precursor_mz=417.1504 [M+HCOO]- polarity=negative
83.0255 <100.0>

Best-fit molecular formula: C15H19F3N6O2. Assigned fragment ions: 83.0255 C3H3N2O-. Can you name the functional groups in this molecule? urea, imidazole, trifluoromethyl. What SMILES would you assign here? Cc1nc(CNC(=O)N(C)CC2CCc3nc(C(F)(F)F)cn3C2)no1. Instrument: Bruker timsTOF Pro 2. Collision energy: 60 eV. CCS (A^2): 191.0.
